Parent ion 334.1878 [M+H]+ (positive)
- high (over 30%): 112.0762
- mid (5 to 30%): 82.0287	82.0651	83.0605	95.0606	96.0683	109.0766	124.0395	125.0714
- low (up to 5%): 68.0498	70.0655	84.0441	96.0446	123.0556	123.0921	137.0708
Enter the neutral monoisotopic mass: 333.1801. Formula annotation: C16H23N5O3. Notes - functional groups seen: amide, tertiary amine, morpholine, imidazole. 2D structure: Cc1noc(C)c1C(=O)NCC1OCCN(C)C1c1cncn1C. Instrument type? Bruker timsTOF Pro 2. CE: 60 eV. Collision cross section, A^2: 178.6.
